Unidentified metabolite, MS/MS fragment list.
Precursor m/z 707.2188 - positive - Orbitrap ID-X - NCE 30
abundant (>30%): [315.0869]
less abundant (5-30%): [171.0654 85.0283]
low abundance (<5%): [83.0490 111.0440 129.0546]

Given [M+H]+, one obtains M = 707.2188 - 1.0073 = 706.2115 Da.
Exam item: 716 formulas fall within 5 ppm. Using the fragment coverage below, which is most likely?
C43H31FN2O7 0.0 ppm, 100%
C26H38N6O15S -0.1 ppm, 100%
C29H35ClN8O11 +0.2 ppm, 100%
C35H32F6N2O7 +0.2 ppm, 100%
C33H38O17 +0.9 ppm, 100%
Parsimony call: C33H38O17 (+0.9 ppm, RDBE 15) beats C43H31FN2O7, which covers the fragments equally but needs more heteroatom kinds.
MS2 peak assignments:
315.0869 C17H15O6+, loss of C16H24O11
171.0654 C8H11O4+, loss of C25H28O13
111.0440 C6H7O2+, loss of C27H32O15
85.0283 C4H5O2+, loss of C29H34O15
83.0490 C5H7O+, loss of C28H32O16
Our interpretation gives Isolinariinn C (C33H38O17): COc1ccc(-c2cc(=O)c3c(O)c(OC)c(OC4OC(COC5OC(C)C(O)C(OC(C)=O)C5OC(C)=O)C(O)C(O)C4O)cc3o2)cc1
